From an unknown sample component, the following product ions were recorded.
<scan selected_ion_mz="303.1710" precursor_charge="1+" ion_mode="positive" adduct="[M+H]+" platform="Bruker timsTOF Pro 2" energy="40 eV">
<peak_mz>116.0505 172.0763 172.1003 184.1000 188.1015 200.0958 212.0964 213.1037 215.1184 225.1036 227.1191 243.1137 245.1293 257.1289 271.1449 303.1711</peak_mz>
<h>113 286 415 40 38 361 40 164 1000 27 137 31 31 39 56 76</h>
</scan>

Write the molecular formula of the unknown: C17H22N2O3. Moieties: methoxy; aniline nitrogen; benzene ring; pyridine; morpholine. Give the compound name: 6-methoxy-2-[2-(methoxymethyl)morpholin-4-yl]-3-methylquinoline. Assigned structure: COCC1CN(c2nc3ccc(OC)cc3cc2C)CCO1.
